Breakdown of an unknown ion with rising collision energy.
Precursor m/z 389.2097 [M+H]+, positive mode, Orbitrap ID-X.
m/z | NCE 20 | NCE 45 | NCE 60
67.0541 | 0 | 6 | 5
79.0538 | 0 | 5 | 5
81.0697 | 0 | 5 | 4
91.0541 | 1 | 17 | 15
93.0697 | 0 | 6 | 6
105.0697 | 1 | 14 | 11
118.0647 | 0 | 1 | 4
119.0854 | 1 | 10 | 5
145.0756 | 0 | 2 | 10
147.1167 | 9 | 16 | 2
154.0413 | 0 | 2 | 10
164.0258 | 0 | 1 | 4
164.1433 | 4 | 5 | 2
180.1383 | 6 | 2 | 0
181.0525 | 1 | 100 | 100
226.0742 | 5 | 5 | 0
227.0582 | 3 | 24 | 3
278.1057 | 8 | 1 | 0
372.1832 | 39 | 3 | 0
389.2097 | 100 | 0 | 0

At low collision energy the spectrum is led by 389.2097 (C21H30ClN4O+); at high energy, 181.0525 (C9H10ClN2+) takes over.
Question: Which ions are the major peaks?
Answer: 372.1832 C21H27ClN3O+, 181.0525 C9H10ClN2+, 147.1167 C11H15+, 105.0697 C8H9+, 91.0541 C7H7+
Question: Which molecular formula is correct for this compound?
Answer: C21H29ClN4O
Question: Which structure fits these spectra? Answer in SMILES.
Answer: C1CCCN1c1nc(C(=O)N2CCCCC23CC2CCC(C3)N2)ccc1Cl
